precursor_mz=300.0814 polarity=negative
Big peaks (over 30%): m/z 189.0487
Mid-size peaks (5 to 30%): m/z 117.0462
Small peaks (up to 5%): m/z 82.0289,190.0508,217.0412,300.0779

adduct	[M-H]-
formula	C15H15N3O2S
fragments	189.0487 C10H9N2S-, 117.0462 C7H5N2-
smiles	c1(-c2nc(C)cs2)cccc(NC(=O)C2CCC(=O)N2)c1
instrument	Bruker timsTOF Pro 2
collision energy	40 eV
ccs	188.2
